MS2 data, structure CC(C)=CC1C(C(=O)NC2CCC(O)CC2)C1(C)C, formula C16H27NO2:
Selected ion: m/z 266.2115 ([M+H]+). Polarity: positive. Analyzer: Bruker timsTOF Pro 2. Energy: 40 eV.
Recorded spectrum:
Peak m/z, abundance
67.0543, 3
69.0700, 8
77.0388, 5
79.0543, 30
81.0699, 100
95.0491, 5
112.0762, 13
123.1170, 7
Collision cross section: 166.9
